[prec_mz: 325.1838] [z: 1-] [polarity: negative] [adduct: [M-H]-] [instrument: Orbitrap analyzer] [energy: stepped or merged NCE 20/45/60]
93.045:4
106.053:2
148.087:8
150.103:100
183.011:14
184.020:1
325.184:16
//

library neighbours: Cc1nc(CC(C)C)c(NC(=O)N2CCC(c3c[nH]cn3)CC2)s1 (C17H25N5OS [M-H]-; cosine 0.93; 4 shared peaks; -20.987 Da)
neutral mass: 326.1918
candidate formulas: C10H26N6O6 (-0.9 ppm), C18H30O3S (-1.5 ppm), C16H24F2N4O (-2.3 ppm); 12 CHNOPSFCl formulas within 5 ppm
formula: C16H24F2N4O
groups: urea, piperidine, imidazole
smiles: C1(F)(F)CCCCC1CNC(=O)N1CCC(c2cnc[nH]2)CC1
